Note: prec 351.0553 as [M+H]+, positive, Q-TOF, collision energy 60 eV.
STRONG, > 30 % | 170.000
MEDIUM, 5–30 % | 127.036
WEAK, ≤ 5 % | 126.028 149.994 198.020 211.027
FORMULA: C15H12F2N4S2
GROUPS: thioether; benzene ring; thiazole; aryl fluoride
NAME: 3-cyclopropyl-5-({[4-(2,6-difluorophenyl)-1,3-thiazol-2-yl]methyl}sulfanyl)-4H-1,2,4-triazole
SMILES: Fc1cccc(F)c1-c1csc(CSc2nnc(C3CC3)[nH]2)n1
